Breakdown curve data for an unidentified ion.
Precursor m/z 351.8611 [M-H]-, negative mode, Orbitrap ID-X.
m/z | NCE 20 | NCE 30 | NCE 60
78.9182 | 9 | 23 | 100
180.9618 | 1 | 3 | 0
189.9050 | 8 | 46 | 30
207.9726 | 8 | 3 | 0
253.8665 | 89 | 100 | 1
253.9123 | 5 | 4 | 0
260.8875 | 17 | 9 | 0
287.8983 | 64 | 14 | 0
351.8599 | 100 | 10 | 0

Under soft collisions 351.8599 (C8H4BrClN3O2S2-) leads; under hard collisions 78.9182 (Br-) leads.
{"formula": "C8H5BrClN3O2S2", "smiles": "O=S(=O)(Nc1nccs1)c1cnc(Cl)c(Br)c1"}
